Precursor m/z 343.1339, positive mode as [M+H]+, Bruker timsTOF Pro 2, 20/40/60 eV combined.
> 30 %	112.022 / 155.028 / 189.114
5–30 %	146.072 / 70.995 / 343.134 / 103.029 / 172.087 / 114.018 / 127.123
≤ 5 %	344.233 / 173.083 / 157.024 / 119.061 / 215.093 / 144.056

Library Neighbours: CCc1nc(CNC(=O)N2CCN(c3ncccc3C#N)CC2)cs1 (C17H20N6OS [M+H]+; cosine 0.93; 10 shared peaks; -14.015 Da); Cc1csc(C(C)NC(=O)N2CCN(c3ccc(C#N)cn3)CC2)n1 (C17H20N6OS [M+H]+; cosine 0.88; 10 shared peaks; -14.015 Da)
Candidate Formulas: C16H18N6OS (+1.0 ppm), C12H23FN2O6S (+1.6 ppm), C12H18N6O6 (-6.3 ppm), C8H14F4N10O (-6.4 ppm); 72 CHNOPSFCl formulas within 10 ppm
Formula: C16H18N6OS
Smiles: Cc1nc(CNC(=O)N2CCN(c3cc(C#N)ccn3)CC2)cs1
